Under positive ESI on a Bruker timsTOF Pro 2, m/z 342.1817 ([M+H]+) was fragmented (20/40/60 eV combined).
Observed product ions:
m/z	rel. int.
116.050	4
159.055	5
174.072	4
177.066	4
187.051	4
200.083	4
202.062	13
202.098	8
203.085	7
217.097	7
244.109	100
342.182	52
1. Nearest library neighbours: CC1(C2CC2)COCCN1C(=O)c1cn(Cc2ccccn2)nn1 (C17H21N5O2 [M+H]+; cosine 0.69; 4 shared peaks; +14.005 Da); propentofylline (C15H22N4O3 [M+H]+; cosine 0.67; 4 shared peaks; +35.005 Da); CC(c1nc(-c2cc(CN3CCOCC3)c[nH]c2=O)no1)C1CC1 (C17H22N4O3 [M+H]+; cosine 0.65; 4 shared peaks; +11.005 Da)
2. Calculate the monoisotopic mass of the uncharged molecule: 341.1739
3. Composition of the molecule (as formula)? C19H23N3O3
4. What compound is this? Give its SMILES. Cc1noc2nc(C3CC3)cc(C(=O)N3CCOC4CCCCC43)c12
